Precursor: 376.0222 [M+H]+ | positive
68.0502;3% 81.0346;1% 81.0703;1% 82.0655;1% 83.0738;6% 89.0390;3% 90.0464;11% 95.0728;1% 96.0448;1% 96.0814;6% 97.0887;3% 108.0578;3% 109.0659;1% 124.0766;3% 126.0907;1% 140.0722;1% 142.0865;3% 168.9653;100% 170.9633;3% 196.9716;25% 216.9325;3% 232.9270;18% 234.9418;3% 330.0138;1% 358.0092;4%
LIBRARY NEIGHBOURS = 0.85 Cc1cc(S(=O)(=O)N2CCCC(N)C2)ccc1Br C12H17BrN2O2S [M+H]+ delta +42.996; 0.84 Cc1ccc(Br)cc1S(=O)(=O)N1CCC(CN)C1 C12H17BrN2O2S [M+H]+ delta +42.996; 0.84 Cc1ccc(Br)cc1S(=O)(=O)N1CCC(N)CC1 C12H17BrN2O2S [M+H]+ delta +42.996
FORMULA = C14H18BrNO4S
RDBE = 6
SMILES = Cc1ccc(Br)c(S(=O)(=O)N2CCCC(CC(=O)O)C2)c1
INSTRUMENT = Bruker timsTOF Pro 2
COLLISION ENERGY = 40 eV
CCS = 168.1
